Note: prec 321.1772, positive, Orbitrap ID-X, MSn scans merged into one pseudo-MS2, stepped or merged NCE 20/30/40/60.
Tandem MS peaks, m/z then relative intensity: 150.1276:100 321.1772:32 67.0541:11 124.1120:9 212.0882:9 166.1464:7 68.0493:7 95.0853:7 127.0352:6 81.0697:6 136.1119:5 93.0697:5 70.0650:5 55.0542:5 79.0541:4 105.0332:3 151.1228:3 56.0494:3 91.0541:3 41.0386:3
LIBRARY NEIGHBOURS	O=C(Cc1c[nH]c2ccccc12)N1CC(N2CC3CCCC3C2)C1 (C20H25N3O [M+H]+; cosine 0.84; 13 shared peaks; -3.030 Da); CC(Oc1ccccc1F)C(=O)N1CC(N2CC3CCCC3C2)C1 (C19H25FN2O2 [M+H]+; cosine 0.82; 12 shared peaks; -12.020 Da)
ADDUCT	[M+H]+
FORMULA	C18H22F2N2O
PRECURSOR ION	C18H23F2N2O+
FRAGMENTS	212.0882 C11H12F2NO+; 166.1464 C10H18N2+; 150.1276 C10H16N+; 124.1120 C8H14N+; 67.0541 C5H7+
SMILES	O=C(Cc1ccc(F)cc1F)N1CC(N2CC3CCCC3C2)C1
